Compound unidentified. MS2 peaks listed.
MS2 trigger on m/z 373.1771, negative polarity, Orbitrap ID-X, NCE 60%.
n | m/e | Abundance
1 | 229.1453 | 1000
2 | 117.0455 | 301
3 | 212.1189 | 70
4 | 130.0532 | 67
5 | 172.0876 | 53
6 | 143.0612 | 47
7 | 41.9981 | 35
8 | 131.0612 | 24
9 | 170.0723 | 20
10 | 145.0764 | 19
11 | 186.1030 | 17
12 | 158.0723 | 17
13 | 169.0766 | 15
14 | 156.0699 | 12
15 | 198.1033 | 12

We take [M-H]-, so the intact neutral weighs 373.1771 + 1.0073 = 374.1844 Da.
Formula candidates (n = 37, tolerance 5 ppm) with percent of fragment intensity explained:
C16H22F4N6 +0.5 ppm, 97%
C13H26N8O3S -1.3 ppm, 93%
C21H22N6O -3.0 ppm, 99%
C14H27N6O4P +3.3 ppm, 92%
C13H23FN8O4 +4.7 ppm, 93%
m/z 41.9981: CNO- (C21H22N6O); unassigned (C16H22F4N6).
With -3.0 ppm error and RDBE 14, C21H22N6O fits the fragments better than the alternatives.
Product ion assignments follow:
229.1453 C13H17N4-, loss of C8H4N2O
212.1189 C13H14N3-, loss of C8H7N3O
172.0876 C10H10N3-, loss of C11H11N3O
130.0532 C8H6N2-, loss of C13H15N4O
117.0455 C7H5N2-, loss of C14H16N4O
Substructure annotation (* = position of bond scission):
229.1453 *NC1CCN(C)C(c2nc3ccccc3[nH]2)C1
212.1189 *C1CCN(C)C(c2nc3ccccc3[nH]2)C1
130.0532 *C(*)c1nc2ccccc2[nH]1
Class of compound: Benzenoids > Benzene and substituted derivatives > N-phenylureas
Our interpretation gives Glasdegib (C21H22N6O): c12ccccc1[nH]c(C1CC(NC(=O)Nc3ccc(C#N)cc3)CCN1C)n2
Other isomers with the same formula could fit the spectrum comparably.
